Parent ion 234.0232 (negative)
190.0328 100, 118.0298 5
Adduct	[M-H]-
Formula	C11H9NO3S
Precursor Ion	C11H8NO3S-
Fragments	190.0328 C10H8NOS-
Neutral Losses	CO2 (carbon dioxide) to 190.0328
Smiles	O=C(O)Cc1csc(-c2ccc(O)cc2)n1
Instrument	Orbitrap ID-X
Collision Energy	20% (normalized)
